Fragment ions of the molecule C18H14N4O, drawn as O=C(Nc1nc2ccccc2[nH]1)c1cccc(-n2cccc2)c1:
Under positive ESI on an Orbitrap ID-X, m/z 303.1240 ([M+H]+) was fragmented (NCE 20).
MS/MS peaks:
(135.0554 6)|(160.0507 5) "C8H6N3O+"|(165.0069 6)|(170.0603 97) "C11H8NO+"|(285.1142 3) "C18H13N4+"|(303.1245 100) "C18H15N4O+"
